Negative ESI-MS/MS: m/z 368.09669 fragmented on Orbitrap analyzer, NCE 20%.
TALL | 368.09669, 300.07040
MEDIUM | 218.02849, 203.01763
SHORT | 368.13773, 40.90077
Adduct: [M-H]-
Formula: C17H20FNO5S
Smiles: O=S(=O)(NCC(O)(c1ccco1)C1CC1)c1ccc(OCC)c(F)c1
